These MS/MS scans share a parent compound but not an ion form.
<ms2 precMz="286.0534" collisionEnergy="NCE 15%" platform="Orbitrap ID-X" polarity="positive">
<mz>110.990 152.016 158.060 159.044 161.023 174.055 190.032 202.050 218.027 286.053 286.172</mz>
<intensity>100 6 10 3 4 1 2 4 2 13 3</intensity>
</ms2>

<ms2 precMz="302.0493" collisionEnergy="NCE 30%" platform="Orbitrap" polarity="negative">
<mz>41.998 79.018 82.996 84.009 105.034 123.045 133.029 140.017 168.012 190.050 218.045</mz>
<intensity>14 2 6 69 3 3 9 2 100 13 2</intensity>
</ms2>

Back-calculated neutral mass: 303.0567 from 286.0534 as [M+H-H2O]+, 303.0566 from 302.0493 as [M-H]-.
- Provide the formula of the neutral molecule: C15H13NO4S
- Formula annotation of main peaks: from the [M+H-H2O]+ precursor, 202.050 C11H8NO3+; 161.023 C9H5O3+; 158.060 C10H8NO+; 152.016 C7H6NOS+; 110.990 C5H3OS+
- Best-matching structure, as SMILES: O=C(NCC(O)c1ccc(-c2ccco2)o1)c1cccs1
